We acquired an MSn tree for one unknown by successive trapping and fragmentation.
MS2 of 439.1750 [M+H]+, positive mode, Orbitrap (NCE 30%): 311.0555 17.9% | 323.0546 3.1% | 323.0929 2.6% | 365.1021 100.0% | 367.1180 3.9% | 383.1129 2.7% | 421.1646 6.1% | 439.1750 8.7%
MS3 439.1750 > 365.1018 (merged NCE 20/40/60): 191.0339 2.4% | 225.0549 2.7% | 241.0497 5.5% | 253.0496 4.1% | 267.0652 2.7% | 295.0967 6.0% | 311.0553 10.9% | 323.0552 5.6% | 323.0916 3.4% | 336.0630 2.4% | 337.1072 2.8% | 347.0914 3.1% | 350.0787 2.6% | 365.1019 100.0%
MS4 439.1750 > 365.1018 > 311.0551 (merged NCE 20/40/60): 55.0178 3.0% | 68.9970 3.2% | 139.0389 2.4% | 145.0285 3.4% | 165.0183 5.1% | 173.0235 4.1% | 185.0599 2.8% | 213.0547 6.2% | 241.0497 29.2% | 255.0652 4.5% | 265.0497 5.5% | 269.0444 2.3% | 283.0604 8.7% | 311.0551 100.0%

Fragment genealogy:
C25H27O7+ -(C4H10O)-> C21H17O6+ -(C4H6)-> C17H11O6+
Predicted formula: C25H26O7. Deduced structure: C=C(C)C(O)Cc1c(O)cc(O)c2c(=O)c(CC=C(C)C)c(-c3ccc(O)cc3O)oc12.
